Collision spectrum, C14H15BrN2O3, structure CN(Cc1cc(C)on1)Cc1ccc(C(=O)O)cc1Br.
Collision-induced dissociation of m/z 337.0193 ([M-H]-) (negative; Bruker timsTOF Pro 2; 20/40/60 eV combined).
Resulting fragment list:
78.918 100
82.029 11
94.028 2
123.055 4
154.951 3
168.965 6
211.949 22
241.984 5
253.982 4
254.987 2
337.018 26
Ion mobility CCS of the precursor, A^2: 185.3
